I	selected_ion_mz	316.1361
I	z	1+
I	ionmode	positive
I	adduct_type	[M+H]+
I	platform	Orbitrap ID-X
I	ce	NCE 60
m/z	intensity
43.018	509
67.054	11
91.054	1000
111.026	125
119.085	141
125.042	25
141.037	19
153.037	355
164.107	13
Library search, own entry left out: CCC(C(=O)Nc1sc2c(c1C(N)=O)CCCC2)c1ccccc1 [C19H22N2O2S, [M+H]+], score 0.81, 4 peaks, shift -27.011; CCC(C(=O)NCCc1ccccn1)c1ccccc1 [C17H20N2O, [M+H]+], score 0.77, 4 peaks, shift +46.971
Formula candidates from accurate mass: C18H21NO2S (-1.5 ppm), C15H19F2NO4 (+1.9 ppm), C10H23ClFN5OS (-2.4 ppm); 19 CHNOPSFCl formulas within 5 ppm
Formula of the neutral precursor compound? C18H21NO2S
Ion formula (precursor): C18H22NO2S+
For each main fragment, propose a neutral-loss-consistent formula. 153.037 C8H9OS+, 119.085 C9H11+, 111.026 C6H7S+, 91.054 C7H7+, 43.018 C2H3O+
Assigned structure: CCC(C(=O)NCCc1ccc(C(C)=O)s1)c1ccccc1
